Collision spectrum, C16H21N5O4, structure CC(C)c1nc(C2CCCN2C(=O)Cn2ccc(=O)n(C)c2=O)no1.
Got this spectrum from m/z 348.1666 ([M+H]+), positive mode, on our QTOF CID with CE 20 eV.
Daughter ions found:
| idx | m/z (Th) | relative abundance % | assignment |
| ---: | ---: | ---: | ---: |
| 1 | 70.065 | 3 | C4H8N+ |
| 2 | 82.029 | 4 | C4H4NO+ |
| 3 | 139.051 | 35 | C6H7N2O2+ |
| 4 | 167.046 | 100 | C7H7N2O3+ |
| 5 | 182.130 | 38 | C9H16N3O+ |
| 6 | 348.167 | 10 | C16H22N5O4+ |
Ion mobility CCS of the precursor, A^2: 176.6
